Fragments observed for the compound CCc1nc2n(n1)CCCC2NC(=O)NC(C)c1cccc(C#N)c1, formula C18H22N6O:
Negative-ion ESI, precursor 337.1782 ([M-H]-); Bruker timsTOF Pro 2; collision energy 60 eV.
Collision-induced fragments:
**+++, > 30 %** 102.0347 [C7H4N-]; 96.0567 [C4H6N3-]
**++, 5–30 %** 156.0329; 148.0887 [C8H10N3-]; 81.0333 [C5H5O-]
**+, ≤ 5 %** 171.0575 [C10H7N2O-]
